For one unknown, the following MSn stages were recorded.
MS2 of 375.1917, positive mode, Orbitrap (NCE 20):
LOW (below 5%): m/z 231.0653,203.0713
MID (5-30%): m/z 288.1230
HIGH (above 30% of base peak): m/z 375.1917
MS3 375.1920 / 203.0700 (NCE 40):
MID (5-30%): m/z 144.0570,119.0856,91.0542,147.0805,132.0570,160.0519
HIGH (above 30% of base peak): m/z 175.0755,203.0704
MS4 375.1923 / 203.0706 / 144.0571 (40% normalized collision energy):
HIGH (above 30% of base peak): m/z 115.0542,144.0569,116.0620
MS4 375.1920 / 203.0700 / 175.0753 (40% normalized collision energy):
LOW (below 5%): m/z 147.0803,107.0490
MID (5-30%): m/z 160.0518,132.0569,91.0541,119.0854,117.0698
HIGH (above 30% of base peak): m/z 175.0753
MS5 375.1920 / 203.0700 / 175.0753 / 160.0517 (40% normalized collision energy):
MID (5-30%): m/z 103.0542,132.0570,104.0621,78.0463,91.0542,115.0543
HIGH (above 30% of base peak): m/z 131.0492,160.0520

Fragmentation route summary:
C20H27N2O5+, minus C8H16N2O2 gives C12H11O3+, minus C2H3O2 gives C10H8O+
C20H27N2O5+, minus C8H16N2O2 gives C12H11O3+, minus CO gives C11H11O2+, minus CH3 gives C10H8O2+
Q: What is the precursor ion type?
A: [M+H]+
Q: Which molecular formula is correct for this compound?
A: C20H26N2O5
Q: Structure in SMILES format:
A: Cc1c(CC(=O)NCCCN2CCOCC2)c(=O)oc2c(C)c(O)ccc12
